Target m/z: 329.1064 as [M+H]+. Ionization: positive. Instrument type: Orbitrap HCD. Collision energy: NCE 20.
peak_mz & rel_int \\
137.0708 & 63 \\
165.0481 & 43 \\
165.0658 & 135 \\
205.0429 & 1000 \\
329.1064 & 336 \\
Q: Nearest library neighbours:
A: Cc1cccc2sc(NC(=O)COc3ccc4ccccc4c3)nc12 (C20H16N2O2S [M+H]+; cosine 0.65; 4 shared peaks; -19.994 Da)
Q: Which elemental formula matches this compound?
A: C16H16N4O2S
Q: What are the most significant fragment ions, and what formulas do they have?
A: 205.0429 C10H9N2OS+; 165.0658 C8H9N2O2+; 137.0708 C7H9N2O+
Q: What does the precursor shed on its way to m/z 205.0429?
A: C6H8N2O
Q: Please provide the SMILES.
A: C(=O)(CSc1nc2ccccc2n1C)NN=Cc1ccc(C)o1
